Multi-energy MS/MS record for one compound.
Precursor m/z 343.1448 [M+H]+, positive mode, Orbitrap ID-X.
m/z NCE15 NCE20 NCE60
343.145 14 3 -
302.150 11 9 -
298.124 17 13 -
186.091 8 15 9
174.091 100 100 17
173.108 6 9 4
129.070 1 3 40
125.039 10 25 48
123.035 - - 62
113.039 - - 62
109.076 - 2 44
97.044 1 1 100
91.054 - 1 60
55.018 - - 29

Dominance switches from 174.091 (C11H12NO+) to 97.044 (C6H6F+) across the collision energy range.
{"fragments": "298.124 C18H17FNO2+; 186.091 C12H12NO+; 174.091 C11H12NO+; 129.070 C10H9+; 125.039 C7H6FO+; 113.039 C6H6FO+; 109.076 C6H9N2+; 97.044 C6H6F+", "formula": "C19H19FN2O3", "smiles": "O=C(COc1ccc(F)cc1)NC1CCC(=O)NC1c1ccccc1"}
